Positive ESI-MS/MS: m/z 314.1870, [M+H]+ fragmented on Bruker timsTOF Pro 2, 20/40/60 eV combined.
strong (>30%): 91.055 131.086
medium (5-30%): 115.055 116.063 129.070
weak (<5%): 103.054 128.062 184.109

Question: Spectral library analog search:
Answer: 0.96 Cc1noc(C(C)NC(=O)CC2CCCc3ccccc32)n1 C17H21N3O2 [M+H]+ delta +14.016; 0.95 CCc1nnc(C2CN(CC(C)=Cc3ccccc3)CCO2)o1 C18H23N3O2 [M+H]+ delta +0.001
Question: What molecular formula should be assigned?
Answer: C18H23N3O2
Question: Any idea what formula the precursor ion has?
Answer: C18H24N3O2+
Question: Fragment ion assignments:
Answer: 131.086 C10H11+; 129.070 C10H9+; 116.063 C9H8+; 115.055 C9H7+; 91.055 C7H7+
Question: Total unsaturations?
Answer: 9
Question: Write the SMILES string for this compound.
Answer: C1(C)CN(CC(C)=Cc2ccccc2)CC(c2nnc(C)o2)O1
